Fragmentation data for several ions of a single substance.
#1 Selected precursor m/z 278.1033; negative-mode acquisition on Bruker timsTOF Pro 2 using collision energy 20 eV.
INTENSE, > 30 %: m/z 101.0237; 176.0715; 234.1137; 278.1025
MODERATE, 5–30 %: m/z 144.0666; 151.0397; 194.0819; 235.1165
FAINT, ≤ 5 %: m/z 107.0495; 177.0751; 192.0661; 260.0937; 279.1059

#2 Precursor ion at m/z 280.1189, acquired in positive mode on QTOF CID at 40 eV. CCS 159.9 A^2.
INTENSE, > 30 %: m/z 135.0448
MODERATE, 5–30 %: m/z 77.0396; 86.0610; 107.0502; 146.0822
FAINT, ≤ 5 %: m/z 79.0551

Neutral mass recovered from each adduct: 279.1106 from 278.1033 as [M-H]-, 279.1116 from 280.1189 as [M+H]+.
1. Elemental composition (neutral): C14H17NO5
2. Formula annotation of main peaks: from the [M-H]- precursor, 234.1137 C13H16NO3-, 194.0819 C10H12NO3-, 176.0715 C10H10NO2-, 144.0666 C6H10NO3-, 101.0237 C4H5O3-
3. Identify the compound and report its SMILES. Cc1ccc(C(=O)N2CCOCC2CC(=O)O)c(O)c1
